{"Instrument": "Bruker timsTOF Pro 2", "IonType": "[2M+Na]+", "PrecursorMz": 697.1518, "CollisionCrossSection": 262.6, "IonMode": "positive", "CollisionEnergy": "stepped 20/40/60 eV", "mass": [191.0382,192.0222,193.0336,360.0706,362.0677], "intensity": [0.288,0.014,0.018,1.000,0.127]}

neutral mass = 337.0806
formula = C16H19NO3S2
fragments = 360.0706 C16H19NNaO3S2+
smiles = c1(OCC)ccc(S(=O)CC(=O)NCc2ccc(C)s2)cc1
